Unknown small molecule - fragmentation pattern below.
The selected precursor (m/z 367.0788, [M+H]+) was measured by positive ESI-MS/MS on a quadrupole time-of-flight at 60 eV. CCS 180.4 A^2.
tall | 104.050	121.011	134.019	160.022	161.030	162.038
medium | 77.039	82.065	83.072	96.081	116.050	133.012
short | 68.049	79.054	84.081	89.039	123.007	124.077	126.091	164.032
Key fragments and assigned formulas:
162.038 C9H8NS+; 160.022 C9H6NS+; 104.050 C7H6N+
What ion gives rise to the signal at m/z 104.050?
C7H6N+
What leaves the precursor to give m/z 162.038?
C7H11NO4S
Class-specific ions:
77.039 = phenyl
Molecular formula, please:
C16H18N2O4S2
What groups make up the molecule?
carboxylic acid, sulfonamide, benzene ring, piperidine, thiazole
What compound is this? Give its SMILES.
c1cccc(-c2nc(S(=O)(=O)N3CCCC(CC(=O)O)C3)cs2)c1
